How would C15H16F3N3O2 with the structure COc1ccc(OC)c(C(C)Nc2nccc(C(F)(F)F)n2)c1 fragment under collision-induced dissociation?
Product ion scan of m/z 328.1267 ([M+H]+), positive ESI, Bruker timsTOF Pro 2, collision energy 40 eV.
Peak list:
- +++ > 30 %: 150.068, 165.092
- ++ 5–30 %: 105.070, 190.059, 135.045, 135.081, 103.055, 79.055, 164.044, 120.057
- + ≤ 5 %: 77.039, 144.037, 170.053
Collision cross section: 172.5
